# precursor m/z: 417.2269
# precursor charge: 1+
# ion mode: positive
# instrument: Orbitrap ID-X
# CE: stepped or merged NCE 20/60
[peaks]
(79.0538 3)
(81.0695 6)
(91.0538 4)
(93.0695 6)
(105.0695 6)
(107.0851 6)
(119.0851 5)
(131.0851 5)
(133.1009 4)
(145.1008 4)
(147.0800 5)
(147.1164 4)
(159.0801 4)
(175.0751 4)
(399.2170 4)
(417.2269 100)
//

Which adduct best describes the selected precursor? [M+H]+. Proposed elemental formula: C24H32O6. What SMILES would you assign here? CC12CCC(O)CC1CCC1C2C(=O)C(O)C2(C)C(c3ccc(=O)oc3)CCC12O.
